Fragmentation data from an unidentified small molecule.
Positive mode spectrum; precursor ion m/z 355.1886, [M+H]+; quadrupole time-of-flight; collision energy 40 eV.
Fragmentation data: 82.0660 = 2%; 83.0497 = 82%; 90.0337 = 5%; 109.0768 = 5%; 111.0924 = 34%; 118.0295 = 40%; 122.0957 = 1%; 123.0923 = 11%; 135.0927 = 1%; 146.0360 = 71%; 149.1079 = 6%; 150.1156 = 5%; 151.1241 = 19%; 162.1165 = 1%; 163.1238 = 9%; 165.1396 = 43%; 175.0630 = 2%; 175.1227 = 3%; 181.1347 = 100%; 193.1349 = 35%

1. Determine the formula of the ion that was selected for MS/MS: C18H23N6O2+
2. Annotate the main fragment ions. 181.1347 C10H17N2O+, 146.0360 C7H4N3O+, 83.0497 C5H7O+
3. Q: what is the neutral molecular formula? C18H22N6O2
4. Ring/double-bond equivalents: 11
5. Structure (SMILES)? Cc1nn(C)c(C)c1C1OCCC1CNC(=O)c1ccc2[nH]nnc2c1
6. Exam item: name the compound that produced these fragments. N-{[(2S,3R)-2-(1,3,5-trimethyl-1H-pyrazol-4-yl)oxolan-3-yl]methyl}-1H-1,2,3-benzotriazole-5-carboxamide
